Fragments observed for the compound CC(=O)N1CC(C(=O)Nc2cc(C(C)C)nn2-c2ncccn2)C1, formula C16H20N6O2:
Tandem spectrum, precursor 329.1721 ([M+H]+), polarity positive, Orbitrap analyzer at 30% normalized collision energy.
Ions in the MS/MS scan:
{329.1716 0.20 (C16H21N6O2+); 270.1348 0.46 (C14H16N5O+); 258.1350 1.00 (C13H16N5O+); 228.0886 0.11 (C11H10N5O+); 216.1244 0.24 (C11H14N5+); 204.1242 0.67 (C10H14N5+); 162.1024 0.93 (C9H12N3+)}
